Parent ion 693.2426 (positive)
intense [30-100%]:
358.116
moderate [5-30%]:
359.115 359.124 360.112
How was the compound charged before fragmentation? [2M+Na]+. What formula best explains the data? C14H18ClN7O. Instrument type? Bruker timsTOF Pro 2. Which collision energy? 40 eV. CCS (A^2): 275.4.
